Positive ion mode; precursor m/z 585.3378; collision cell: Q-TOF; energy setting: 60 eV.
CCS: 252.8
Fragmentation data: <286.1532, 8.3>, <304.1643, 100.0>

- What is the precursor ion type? [2M+Na]+
- Molecular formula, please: C14H23N3O3
